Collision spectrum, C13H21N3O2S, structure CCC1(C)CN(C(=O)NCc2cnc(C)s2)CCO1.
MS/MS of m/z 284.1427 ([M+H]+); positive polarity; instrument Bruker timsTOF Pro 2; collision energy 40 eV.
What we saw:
strong (>30%): 155.0283
medium (5-30%): 112.0222 113.0300 157.0246
weak (<5%): 70.0292 100.0221 130.1236
Collision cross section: 171.1
